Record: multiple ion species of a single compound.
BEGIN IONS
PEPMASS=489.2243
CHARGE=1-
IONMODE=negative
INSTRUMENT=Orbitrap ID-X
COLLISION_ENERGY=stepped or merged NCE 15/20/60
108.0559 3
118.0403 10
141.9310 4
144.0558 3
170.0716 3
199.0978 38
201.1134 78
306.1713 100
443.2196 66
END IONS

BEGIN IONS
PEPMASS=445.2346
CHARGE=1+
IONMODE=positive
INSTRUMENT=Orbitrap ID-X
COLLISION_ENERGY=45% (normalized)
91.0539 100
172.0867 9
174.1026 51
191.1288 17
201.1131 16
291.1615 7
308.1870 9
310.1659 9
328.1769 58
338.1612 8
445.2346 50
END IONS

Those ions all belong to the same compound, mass 444.2261 from 489.2243 as [M+HCOO]-, 444.2273 from 445.2346 as [M+H]+.
1. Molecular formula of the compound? C25H28N6O2
2. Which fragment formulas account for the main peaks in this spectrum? from the [M+HCOO]- precursor, 118.0403 C6H4N3-
3. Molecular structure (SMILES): Cc1noc(C)c1CC(=O)N1CCCC2(C1)Nc1cccnc1N=C2NCc1ccccc1
